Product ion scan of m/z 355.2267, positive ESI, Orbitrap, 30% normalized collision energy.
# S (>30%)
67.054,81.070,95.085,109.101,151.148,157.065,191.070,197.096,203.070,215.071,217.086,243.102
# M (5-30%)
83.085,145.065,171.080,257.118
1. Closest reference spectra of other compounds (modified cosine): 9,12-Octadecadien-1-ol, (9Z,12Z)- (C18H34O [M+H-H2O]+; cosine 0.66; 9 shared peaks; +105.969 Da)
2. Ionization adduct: [M+H-2H2O]+
3. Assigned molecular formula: C23H34O5
4. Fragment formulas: 243.102 C15H15O3+, 217.086 C13H13O3+, 215.071 C13H11O3+, 203.070 C12H11O3+, 197.096 C14H13O+, 109.101 C8H13+, 95.085 C7H11+, 81.070 C6H9+
5. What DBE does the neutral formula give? 7
6. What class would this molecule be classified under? Benzene and substituted derivatives / Phenoxyacetic acid derivatives
7. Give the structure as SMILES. CCCCCC(O)CCC1C(O)CC2Cc3c(cccc3OCC(=O)O)CC21
8. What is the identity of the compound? Treprostinil
